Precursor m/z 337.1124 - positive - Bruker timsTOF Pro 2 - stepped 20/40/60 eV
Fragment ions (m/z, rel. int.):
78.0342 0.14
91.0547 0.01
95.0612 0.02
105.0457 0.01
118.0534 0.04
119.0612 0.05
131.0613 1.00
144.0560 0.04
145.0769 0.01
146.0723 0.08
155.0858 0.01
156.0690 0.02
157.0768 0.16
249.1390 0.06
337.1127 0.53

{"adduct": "[M+H]+", "formula": "C18H16N4OS", "smiles": "c1ccc(CCc2nnc(SCc3cnc4ccccn34)o2)cc1", "name": "2-[({imidazo[1,2-a]pyridin-3-yl}methyl)sulfanyl]-5-(2-phenylethyl)-1,3,4-oxadiazole"}
